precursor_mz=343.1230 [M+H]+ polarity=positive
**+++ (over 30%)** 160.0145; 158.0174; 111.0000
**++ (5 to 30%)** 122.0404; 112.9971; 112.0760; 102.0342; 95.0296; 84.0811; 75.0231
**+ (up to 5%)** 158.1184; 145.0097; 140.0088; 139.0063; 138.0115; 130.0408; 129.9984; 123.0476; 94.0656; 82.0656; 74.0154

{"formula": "C16H20ClFN2O3", "fragments": "158.0174 C7H6ClFN+; 122.0404 C7H5FN+; 112.0760 C6H10NO+; 111.0000 C6H4Cl+; 102.0342 C7H4N+; 95.0296 C6H4F+; 84.0811 C5H10N+; 75.0231 C6H3+", "rdbe": "7", "smiles": "c1(NCC(=O)N2CCC(C(=O)OCC)CC2)c(F)cccc1Cl", "name": "ethyl 1-{2-[(2-chloro-6-fluorophenyl)amino]acetyl}piperidine-4-carboxylate", "instrument": "Bruker timsTOF Pro 2", "collision_energy": "60 eV", "ccs": "178.7"}
